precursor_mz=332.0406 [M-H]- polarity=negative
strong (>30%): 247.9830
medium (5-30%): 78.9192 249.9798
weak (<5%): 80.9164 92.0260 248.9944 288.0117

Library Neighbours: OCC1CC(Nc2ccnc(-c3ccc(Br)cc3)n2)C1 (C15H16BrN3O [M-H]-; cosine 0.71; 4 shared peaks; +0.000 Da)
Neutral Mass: 333.0477
Formula: C15H16BrN3O
Fragments: 247.9830 C10H7BrN3-, 78.9192 Br-
Name: (1s,3s)-3-({[2-(4-bromophenyl)pyrimidin-4-yl]amino}methyl)cyclobutan-1-ol
Smiles: C1C(O)CC1CNc1ccnc(-c2ccc(Br)cc2)n1
Instrument: Bruker timsTOF Pro 2
Collision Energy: 40 eV
Ccs: 172.4
